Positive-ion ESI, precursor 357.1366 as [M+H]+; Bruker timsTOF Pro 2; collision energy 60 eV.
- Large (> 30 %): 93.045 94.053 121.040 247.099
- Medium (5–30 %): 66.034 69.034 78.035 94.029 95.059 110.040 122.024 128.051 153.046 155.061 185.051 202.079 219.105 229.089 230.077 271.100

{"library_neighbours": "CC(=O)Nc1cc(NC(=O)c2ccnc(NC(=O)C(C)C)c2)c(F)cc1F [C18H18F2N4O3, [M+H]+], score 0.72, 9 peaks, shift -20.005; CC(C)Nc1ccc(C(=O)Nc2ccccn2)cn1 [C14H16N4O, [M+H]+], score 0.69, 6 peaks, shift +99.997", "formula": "C18H17FN4O3", "fragments": "271.100 C14H12FN4O+; 247.099 C12H12FN4O+; 229.089 C12H10FN4+; 121.040 C6H5N2O+; 110.040 C6H5FN+; 94.053 C5H6N2+; 93.045 C5H5N2+; 66.034 C4H4N+", "rdbe": "12", "smiles": "CC(=O)Nc1cc(NC(=O)c2ccnc(NC(=O)C3CC3)c2)ccc1F", "name": "2-cyclopropaneamido-N-(3-acetamido-4-fluorophenyl)pyridine-4-carboxamide"}
